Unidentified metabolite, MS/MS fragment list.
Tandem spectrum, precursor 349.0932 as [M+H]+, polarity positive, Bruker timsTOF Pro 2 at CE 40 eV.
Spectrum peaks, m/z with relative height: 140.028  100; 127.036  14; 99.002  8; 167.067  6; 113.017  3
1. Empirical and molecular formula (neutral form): C16H14F2N4OS
2. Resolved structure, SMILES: Cc1nsc(NC(=O)NC2(c3c(F)cccc3F)CCC2)c1C#N
